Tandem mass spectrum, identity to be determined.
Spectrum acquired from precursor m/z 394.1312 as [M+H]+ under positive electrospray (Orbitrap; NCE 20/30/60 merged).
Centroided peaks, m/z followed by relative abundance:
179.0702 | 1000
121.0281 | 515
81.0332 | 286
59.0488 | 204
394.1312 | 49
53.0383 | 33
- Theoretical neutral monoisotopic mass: 393.1246
- Any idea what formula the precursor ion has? C19H24NO6S+
- For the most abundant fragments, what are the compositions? 179.0702 C10H11O3+; 121.0281 C7H5O2+; 81.0332 C5H5O+; 59.0488 C3H7O+; 53.0383 C4H5+
- m/z 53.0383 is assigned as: C4H5+
- Anyone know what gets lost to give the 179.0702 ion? C9H13NO3S
- Candidate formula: C19H23NO6S
- Degrees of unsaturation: 9
- Which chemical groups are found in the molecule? amide, methoxy, benzene ring, pyrrolidine, furan
- Enter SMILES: COCCOc1ccc(C(=O)N2CCC(S(=O)(=O)Cc3ccco3)C2)cc1
